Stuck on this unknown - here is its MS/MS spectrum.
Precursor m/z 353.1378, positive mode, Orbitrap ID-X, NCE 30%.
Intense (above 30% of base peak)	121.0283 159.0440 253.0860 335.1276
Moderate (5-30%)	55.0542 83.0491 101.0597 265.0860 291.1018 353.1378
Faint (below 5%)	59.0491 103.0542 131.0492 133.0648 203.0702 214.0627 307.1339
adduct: [M+H]+
neutral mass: 352.1311
neutral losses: H2O (water) to 335.1276
formula: C21H20O5
smiles: C#CCOc1ccc(C(=O)c2ccc(OCCCCC(=O)O)cc2)cc1
